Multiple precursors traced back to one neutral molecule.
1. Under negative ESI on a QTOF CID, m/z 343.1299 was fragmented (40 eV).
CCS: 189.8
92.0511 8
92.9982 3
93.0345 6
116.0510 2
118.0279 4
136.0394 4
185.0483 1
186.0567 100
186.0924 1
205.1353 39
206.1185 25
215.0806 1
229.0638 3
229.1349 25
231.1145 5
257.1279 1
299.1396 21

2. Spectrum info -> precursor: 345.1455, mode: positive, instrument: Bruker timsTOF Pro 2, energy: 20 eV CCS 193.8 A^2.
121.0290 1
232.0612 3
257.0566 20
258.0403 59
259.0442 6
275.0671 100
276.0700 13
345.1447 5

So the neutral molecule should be 344.1372 from 343.1299 as [M-H]-, 344.1382 from 345.1455 as [M+H]+.
Provide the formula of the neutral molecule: C18H20N2O5
Key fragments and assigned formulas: from the [M+H]+ precursor, 275.0671 C13H11N2O5+, 258.0403 C13H8NO5+, 257.0566 C13H9N2O4+
Identify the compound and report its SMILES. CCC(C)(C)NC(=O)c1ccc(NC(=O)c2ccc(C(=O)O)o2)cc1
Substance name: 5-({4-[(2-methylbutan-2-yl)carbamoyl]phenyl}carbamoyl)furan-2-carboxylic acid
